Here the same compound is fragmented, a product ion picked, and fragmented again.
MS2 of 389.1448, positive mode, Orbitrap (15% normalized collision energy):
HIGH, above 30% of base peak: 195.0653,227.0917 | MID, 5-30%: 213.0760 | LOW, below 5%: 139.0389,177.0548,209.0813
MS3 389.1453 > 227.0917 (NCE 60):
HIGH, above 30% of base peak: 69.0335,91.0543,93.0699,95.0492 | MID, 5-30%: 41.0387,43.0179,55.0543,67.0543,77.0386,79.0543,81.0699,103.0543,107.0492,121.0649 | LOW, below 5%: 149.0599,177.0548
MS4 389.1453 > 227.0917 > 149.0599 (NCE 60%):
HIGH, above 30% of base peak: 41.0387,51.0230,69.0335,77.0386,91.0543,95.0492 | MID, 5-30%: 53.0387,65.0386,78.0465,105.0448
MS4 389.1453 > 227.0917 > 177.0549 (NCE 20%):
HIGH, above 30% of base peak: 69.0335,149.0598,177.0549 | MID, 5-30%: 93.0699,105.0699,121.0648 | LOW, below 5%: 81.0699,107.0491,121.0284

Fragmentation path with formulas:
C17H25O10+ -(C6H10O5)-> C11H15O5+ -(C2H6O3)-> C9H9O2+
C17H25O10+ -(C6H10O5)-> C11H15O5+ -(CH6O2)-> C10H9O3+
1. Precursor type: [M+H]+
2. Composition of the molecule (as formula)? C17H24O10
3. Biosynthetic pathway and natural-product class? Terpenoids / Monoterpenoids
4. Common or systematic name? Verbenalin
5. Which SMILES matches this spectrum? COC(=O)C1=COC(OC2OC(CO)C(O)C(O)C2O)C2C(C)CC(=O)C12
